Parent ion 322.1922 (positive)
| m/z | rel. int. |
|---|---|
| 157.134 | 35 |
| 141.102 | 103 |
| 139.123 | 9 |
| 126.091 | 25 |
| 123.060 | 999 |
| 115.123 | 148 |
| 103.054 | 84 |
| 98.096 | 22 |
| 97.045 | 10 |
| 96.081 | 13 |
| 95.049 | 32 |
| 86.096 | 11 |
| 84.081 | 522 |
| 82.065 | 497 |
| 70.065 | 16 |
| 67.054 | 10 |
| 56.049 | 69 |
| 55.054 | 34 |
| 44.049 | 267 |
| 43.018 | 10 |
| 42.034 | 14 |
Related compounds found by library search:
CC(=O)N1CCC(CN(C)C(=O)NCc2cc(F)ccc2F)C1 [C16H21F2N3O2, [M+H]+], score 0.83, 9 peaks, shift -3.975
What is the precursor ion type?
[M+H]+
What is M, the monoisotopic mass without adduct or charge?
321.1853
Formula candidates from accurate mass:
C17H24FN3O2 (-1.0 ppm), C12H25ClFN7 (+1.6 ppm), C18H28NO2P (-2.6 ppm), C12H27N5O3S (+4.6 ppm), C14H25F2N3O3 (-4.6 ppm); 10 CHNOPSFCl formulas within 5 ppm
Based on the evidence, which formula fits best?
C17H24FN3O2
Assign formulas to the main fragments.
123.060 C8H8F+, 115.123 C6H15N2+, 84.081 C5H10N+, 82.065 C5H8N+, 44.049 C2H6N+
Deduced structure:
CC(=O)N1CCC(CN(C)C(=O)NCc2ccc(F)c(C)c2)C1
Which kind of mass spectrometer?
Orbitrap ID-X
Which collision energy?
NCE 60
